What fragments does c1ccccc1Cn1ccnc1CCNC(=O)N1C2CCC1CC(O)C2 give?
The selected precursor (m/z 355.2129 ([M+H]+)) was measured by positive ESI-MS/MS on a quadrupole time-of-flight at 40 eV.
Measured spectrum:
x = { 228.1136, 128.1082, 91.0553 };
ab = { 0.96, 0.09, 1.00 };
label = ["C13H14N3O+", "C7H14NO+", "C7H7+"]
